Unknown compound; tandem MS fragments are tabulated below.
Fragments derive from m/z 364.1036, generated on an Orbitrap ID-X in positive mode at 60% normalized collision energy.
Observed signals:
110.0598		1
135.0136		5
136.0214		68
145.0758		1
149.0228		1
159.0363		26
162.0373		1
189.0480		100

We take [M+H]+, so the intact neutral weighs 364.1036 - 1.0073 = 363.0963 Da.
Taking C16H15F2N5OS from the 54 candidates at 5 ppm (-0.6 ppm error, RDBE 11).
Fragment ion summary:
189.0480 C10H9N2S+, loss of C6H7F2N3O
159.0363 C6H5F2N2O+, loss of C10H11N3S
Identified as Cn1ncc(C(=O)NCCc2nc(-c3ccccn3)cs2)c1C(F)F (molecular formula C16H15F2N5OS).
